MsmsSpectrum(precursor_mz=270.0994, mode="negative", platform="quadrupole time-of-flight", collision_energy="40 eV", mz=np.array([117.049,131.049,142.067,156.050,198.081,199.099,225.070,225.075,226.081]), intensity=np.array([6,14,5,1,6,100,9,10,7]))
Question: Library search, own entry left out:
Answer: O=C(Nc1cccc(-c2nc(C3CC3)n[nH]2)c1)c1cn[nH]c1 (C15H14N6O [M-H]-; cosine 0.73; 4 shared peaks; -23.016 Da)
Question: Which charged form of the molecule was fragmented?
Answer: [M-H]-
Question: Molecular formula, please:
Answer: C13H13N5O2
Question: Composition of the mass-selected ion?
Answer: C13H12N5O2-
Question: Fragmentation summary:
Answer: 199.099 C11H11N4-
Question: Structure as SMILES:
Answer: NC(=O)C(=O)Nc1ccc(-c2nc(C3CC3)n[nH]2)cc1
